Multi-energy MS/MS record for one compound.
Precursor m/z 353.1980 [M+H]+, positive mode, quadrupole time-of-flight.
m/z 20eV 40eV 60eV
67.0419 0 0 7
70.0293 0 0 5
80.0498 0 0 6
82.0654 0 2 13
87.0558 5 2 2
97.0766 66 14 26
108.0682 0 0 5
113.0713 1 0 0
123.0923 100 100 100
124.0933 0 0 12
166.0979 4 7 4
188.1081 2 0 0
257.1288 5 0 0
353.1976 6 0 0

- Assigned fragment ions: 123.0923 C7H11N2+, 97.0766 C5H9N2+
- Write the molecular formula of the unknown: C20H24N4O2
- Canonical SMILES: c1cccc2cc(OCCNC(=O)NC(C)c3cnn(C)c3C)ccc12
